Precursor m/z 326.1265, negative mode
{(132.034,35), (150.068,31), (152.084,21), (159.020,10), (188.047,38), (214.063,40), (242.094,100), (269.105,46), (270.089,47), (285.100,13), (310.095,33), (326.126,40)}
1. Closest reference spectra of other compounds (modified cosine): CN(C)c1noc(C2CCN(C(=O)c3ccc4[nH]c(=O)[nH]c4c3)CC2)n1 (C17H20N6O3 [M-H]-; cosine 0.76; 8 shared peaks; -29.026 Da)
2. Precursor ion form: [M-H]-
3. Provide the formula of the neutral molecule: C16H17N5O3
4. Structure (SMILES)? Cc1noc(C2CCN(C(=O)c3ccc4[nH]c(=O)[nH]c4c3)CC2)n1
5. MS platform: Bruker timsTOF Pro 2
6. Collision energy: 40 eV
7. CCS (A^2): 188.3
